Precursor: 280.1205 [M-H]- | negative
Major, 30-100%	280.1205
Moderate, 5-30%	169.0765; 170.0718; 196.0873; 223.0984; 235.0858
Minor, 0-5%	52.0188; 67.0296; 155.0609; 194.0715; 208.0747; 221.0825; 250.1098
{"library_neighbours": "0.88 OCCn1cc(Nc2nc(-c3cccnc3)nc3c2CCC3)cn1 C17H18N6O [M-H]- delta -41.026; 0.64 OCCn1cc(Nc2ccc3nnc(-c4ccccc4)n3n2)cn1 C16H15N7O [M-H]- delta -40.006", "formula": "C15H15N5O", "fragments": "170.0718 C10H8N3-; 67.0296 C3H3N2-", "smiles": "OCCn1cc(Nc2ccnc(-c3ccccc3)n2)cn1", "instrument": "Orbitrap ID-X", "collision_energy": "merged NCE 20/45/60"}
